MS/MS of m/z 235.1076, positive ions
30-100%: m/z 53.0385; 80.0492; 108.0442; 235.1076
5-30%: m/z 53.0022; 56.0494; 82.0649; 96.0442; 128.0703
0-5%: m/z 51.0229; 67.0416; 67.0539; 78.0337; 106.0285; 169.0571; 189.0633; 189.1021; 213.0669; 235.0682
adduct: [M+H]+
candidate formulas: C10H16F2N2S (+0.4 ppm), C12H14N2O3 (-0.5 ppm), C7H15ClN6O (+3.1 ppm), C6H15N6O2P (+3.9 ppm)
formula: C12H14N2O3
fragments: 108.0442 C6H6NO+, 80.0492 C5H6N+, 53.0385 C4H5+
smiles: O=C(O)C1CCN(C(=O)c2cccnc2)CC1
instrument: Orbitrap ID-X, MSn scans merged into one pseudo-MS2
collision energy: NCE 20/40/45/60 merged
